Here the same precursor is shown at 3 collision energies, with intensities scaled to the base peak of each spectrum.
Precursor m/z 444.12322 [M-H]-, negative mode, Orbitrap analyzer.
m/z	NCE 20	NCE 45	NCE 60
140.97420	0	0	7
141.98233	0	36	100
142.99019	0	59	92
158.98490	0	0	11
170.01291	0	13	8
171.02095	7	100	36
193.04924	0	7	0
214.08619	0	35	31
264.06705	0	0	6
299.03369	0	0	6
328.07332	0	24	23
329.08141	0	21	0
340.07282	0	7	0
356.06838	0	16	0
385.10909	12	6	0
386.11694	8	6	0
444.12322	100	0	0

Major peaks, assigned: 385.10909 C21H20ClNO4-; 356.06838 C19H15ClNO4-; 328.07332 C18H15ClNO3-; 171.02095 C8H8ClO2-; 170.01291 C8H7ClO2-. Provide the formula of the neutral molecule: C23H24ClNO6. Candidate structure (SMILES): CCOc1cc(C2C3=C(CCCC3=O)NC3=C2C(=O)CCC3)cc(Cl)c1OCC(=O)O.
